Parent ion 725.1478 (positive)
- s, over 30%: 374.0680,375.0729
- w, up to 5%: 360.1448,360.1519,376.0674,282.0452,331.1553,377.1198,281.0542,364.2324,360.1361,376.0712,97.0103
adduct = [2M+Na]+
neutral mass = 351.0790
formula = C17H13N5O2S
fragments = 374.0680 C17H13N5NaO2S+
name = 4-[2-(pyrimidin-2-yl)-1,3-thiazole-5-carbonyl]-2,3,4,5-tetrahydro-1H-1,4-benzodiazepin-2-one
smiles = O=C1CN(C(=O)c2cnc(-c3ncccn3)s2)Cc2ccccc2N1
instrument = Bruker timsTOF Pro 2
collision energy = 40 eV
ccs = 253.9
